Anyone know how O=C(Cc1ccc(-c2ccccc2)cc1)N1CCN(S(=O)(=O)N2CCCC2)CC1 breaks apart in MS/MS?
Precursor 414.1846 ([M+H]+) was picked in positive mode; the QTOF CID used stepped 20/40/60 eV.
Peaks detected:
# m/z,интенсивность
72.081,0.12
83.061,0.03
85.076,0.06
149.038,0.19
152.062,0.06
165.071,0.06
167.086,1.00
220.112,0.46
222.109,0.03
414.186,0.34
